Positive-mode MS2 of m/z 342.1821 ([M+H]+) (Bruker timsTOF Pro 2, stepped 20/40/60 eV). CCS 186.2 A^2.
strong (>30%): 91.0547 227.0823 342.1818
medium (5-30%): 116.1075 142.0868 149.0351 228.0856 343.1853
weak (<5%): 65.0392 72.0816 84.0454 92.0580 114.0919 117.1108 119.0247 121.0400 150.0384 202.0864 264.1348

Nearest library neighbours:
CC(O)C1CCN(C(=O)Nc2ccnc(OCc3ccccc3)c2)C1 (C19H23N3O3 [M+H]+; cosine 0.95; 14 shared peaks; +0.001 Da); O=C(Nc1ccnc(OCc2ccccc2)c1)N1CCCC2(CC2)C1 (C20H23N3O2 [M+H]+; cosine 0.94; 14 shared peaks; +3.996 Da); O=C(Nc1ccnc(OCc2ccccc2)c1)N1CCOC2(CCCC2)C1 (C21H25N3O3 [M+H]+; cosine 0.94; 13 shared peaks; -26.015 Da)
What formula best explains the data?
C19H23N3O3
Fragment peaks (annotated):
227.0823 C13H11N2O2+; 116.1075 C6H14NO+; 91.0547 C7H7+
Informative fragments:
91.0547 = benzyl/tropylium
Which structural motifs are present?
urea; benzene ring; pyridine
Annotation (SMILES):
c1ccccc1COc1cc(NC(=O)N2CCCOC(C)C2)ccn1
Which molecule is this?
N-[2-(benzyloxy)pyridin-4-yl]-2-methyl-1,4-oxazepane-4-carboxamide
